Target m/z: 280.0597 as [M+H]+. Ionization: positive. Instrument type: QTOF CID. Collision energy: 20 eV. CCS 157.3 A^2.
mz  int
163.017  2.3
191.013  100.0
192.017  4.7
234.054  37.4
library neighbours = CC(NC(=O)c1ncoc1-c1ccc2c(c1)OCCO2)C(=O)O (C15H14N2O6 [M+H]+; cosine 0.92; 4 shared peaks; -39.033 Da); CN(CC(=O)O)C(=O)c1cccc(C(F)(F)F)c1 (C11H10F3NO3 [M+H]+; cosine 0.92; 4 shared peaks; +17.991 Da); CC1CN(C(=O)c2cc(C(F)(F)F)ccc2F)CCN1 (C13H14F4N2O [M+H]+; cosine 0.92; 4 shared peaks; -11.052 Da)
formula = C11H9F4NO3
smiles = N(C(=O)c1cc(F)cc(C(F)(F)F)c1)C(C)C(=O)O
